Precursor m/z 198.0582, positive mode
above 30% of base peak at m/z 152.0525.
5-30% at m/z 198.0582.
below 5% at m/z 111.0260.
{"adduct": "[M+H]+", "candidate_formulas": "C9H11NO2S (-0.6 ppm), C7H5F2N5 (-1.9 ppm), C4H12ClN5S (+3.7 ppm), C6H9F2NO4 (+4.9 ppm)", "formula": "C9H11NO2S", "neutral_losses": "CH2O2 (formic acid (or H2O + CO)) to 152.0525", "smiles": "Cc1nc2c(s1)CCCC2C(=O)O", "instrument": "Orbitrap ID-X", "collision_energy": "NCE 20"}
